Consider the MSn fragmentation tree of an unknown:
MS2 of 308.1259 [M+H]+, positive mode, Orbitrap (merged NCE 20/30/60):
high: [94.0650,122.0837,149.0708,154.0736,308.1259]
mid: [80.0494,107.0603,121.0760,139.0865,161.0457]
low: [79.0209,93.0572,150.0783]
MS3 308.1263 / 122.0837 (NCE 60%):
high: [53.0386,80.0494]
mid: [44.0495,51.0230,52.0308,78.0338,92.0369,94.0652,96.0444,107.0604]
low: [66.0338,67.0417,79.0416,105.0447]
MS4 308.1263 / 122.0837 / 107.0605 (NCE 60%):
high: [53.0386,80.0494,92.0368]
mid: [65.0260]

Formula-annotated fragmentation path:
C15H14N7O+, minus C8H4N5O gives C7H10N2+, minus CH3 gives C6H7N2+
FORMULA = C15H13N7O
SMILES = CN(C)c1cc(-c2nc(-c3cnc4cnccn34)no2)ccn1
